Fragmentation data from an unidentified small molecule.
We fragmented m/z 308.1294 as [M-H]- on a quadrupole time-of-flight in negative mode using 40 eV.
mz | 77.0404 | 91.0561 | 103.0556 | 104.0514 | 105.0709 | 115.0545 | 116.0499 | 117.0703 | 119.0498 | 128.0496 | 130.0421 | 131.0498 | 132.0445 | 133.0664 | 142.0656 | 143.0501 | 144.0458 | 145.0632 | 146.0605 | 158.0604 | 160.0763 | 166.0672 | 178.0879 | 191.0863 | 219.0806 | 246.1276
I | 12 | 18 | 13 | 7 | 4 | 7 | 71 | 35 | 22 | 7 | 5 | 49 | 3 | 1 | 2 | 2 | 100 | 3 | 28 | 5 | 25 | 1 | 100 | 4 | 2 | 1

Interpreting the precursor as [M-H]- gives M = 308.1294 + 1.0073, i.e. 309.1367 Da.
At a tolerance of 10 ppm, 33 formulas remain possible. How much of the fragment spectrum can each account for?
C19H19NO3 +0.6 ppm, 99%
C12H19N7OS -1.6 ppm, 100%
C13H20N5O2P +3.9 ppm, 100%
Coverage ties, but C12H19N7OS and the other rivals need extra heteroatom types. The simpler C19H19NO3 is right (+0.6 ppm; RDBE 11).
Peak-by-peak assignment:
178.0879 C10H12NO2-, loss of C9H6O
144.0458 C9H6NO-, loss of C10H12O2
131.0498 C9H7O-, loss of C10H11NO2
117.0703 C9H9-, loss of C10H9NO3
116.0499 C8H6N-, loss of C11H12O3
Give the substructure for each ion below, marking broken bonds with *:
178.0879 *NC(CCC(=O)O)c1ccccc1
144.0458 *NC(=O)C1Cc2ccccc21
131.0498 *C(=O)C1Cc2ccccc21
117.0703 *CCC(*)c1ccccc1
So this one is 4-({bicyclo[4.2.0]octa-1,3,5-trien-7-yl}formamido)-4-phenylbutanoic acid, C19H19NO3, with SMILES O=C(O)CCC(NC(=O)C1Cc2ccccc21)c1ccccc1.
